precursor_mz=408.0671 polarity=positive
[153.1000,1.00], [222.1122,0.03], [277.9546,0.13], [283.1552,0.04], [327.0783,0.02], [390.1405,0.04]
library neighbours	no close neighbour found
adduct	[M+Na]+
formula	C15H17ClFN5O2S
precursor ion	C15H17ClFN5NaO2S+
smiles	O=C(Nc1nnc(-c2c(F)cccc2Cl)s1)N1CCN(CCO)CC1
instrument	Bruker timsTOF Pro 2
collision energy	20 eV
ccs	190.3
